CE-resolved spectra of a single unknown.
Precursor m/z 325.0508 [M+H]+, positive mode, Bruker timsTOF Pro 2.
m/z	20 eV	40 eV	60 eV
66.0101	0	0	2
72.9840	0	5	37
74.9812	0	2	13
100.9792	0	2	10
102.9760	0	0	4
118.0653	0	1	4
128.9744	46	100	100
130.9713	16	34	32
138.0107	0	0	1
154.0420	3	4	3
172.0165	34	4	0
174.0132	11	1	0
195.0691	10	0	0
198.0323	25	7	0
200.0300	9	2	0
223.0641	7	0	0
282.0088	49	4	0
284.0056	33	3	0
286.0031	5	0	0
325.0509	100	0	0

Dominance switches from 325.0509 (C15H15Cl2N2O2+) to 128.9744 (C5H2ClO2+) across the collision energy range.
fragments: 282.0088 C13H10Cl2NO2+; 198.0323 C9H9ClNO2+; 172.0165 C7H7ClNO2+; 128.9744 C5H2ClO2+; 72.9840 C3H2Cl+
formula: C15H14Cl2N2O2
name: 1-(5-chlorofuran-2-carbonyl)-4-(3-chlorophenyl)piperazine
smiles: N1(C(=O)c2ccc(Cl)o2)CCN(c2cccc(Cl)c2)CC1
